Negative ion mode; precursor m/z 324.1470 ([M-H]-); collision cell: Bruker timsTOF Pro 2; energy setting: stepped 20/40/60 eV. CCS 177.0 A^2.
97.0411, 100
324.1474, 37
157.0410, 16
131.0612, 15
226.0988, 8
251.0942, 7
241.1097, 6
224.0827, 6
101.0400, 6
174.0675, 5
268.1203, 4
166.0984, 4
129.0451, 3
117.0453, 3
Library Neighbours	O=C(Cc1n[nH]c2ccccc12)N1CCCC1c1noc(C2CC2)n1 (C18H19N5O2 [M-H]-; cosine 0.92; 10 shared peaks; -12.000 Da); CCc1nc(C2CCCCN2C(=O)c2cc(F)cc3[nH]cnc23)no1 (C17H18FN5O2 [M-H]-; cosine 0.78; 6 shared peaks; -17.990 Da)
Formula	C17H19N5O2
Precursor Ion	C17H18N5O2-
Smiles	CCc1nc(C2CCCN2C(=O)Cc2n[nH]c3ccccc23)no1
